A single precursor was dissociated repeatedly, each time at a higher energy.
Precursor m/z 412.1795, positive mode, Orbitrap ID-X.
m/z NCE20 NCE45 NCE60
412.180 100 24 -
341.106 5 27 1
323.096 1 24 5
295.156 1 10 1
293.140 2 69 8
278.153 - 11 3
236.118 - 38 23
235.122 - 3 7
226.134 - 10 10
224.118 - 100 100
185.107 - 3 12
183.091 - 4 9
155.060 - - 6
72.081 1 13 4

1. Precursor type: [M+H]+
2. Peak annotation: 341.106 C17H17N4O2S+; 323.096 C17H15N4OS+; 185.107 C12H13N2+; 72.081 C4H10N+
3. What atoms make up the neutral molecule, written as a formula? C21H25N5O2S
4. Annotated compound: 3-[3,5-DIMETHYL-4-(PYRROLIDINE-1-SULFONYL)-1H-PYRAZOL-1-YL]-6-(4-ETHYLPHENYL)PYRIDAZINE
5. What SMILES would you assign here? CCc1ccc(-c2ccc(-n3nc(C)c(S(=O)(=O)N4CCCC4)c3C)nn2)cc1
